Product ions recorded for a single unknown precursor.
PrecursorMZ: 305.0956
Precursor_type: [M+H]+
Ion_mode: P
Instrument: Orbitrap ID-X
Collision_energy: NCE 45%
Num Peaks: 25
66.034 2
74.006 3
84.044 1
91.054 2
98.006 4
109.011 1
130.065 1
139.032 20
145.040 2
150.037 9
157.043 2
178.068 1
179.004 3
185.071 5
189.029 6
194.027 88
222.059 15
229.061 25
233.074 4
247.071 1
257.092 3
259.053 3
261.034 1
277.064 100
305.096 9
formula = C15H16N2O3S
smiles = c1(C)cc(Oc2ccc(C(=O)OCC)cc2)nc(SC)n1
